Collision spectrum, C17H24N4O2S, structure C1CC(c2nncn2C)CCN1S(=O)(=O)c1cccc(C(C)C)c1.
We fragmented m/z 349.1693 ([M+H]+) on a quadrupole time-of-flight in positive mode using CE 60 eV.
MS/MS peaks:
110.072 999 C5H8N3+
91.055 129 C7H7+
82.066 105 C5H8N+
124.087 96 C6H10N3+
84.056 72 C3H6N3+
97.064 58
122.072 46 C6H8N3+
119.086 24 C9H11+
CCS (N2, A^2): 186.0
